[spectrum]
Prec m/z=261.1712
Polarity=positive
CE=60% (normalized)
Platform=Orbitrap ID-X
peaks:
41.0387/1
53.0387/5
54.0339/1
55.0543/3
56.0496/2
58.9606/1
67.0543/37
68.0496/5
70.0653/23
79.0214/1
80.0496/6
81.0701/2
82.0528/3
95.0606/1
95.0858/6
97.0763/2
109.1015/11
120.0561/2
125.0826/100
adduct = [M+H]+
formula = C14H20N4O
smiles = C1C2CCC(C2)C1CC(=O)N1CCCc2n[nH]nc21
